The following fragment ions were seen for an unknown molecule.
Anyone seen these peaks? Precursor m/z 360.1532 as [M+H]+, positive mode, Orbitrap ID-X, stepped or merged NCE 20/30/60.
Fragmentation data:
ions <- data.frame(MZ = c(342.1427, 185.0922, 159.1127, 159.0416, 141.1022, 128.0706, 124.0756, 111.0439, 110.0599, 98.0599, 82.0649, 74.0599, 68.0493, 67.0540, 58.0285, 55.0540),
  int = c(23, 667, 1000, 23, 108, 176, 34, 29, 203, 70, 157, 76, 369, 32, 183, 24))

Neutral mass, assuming [M+H]+: 360.1532 - 1.0073 = 359.1459 Da.
Mass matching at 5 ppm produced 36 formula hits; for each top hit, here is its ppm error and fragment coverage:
C16H20F3N3O3 +0.7 ppm, 100%
C14H17N9O3 +1.4 ppm, 100%
C11H18FN9O4 -1.8 ppm, 99%
C13H21F4N3O4 -2.5 ppm, 99%
Same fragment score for C16H20F3N3O3 and C14H17N9O3; reported formula C16H20F3N3O3 (error +0.7 ppm, RDBE 7).
Proposed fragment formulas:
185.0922 C8H13N2O3+, loss of C8H8F3N
159.1127 C7H15N2O2+, loss of C9H6F3NO
110.0599 C6H8NO+, loss of C10H13F3N2O2
68.0493 C4H6N+, loss of C12H15F3N2O3
58.0285 C2H4NO+, loss of C14H17F3N2O2
Substructure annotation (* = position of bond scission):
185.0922 *C(=O)N1CC(O)C(CC(=O)NC)C1
159.1127 *N1CC(O)C(CC(=O)NC)C1
58.0285 *C(=O)NC
Correct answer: C(F)(F)(F)c1cccc(CNC(=O)N2CC(O)C(CC(=O)NC)C2)c1 with formula C16H20F3N3O3
